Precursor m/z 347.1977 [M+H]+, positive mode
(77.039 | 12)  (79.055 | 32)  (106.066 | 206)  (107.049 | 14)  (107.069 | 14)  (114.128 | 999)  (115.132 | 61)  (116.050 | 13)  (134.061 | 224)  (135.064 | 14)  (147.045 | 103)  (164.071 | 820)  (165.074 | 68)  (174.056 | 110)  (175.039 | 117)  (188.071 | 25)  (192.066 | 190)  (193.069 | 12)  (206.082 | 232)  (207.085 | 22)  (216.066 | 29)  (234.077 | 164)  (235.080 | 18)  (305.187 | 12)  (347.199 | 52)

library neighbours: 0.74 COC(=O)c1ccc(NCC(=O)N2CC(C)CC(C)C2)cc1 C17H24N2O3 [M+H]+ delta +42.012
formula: C19H26N2O4
precursor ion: C19H27N2O4+
fragments: 234.077 C12H12NO4+; 206.082 C11H12NO3+; 192.066 C10H10NO3+; 175.039 C10H7O3+; 164.071 C9H10NO2+; 134.061 C8H8NO+; 114.128 C7H16N+; 106.066 C7H8N+
smiles: CC(=O)NC(Cc1ccc2c(c1)OCO2)C(=O)N1CCCCCCC1
instrument: Bruker timsTOF Pro 2
collision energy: 20/40/60 eV combined
ccs: 179.7
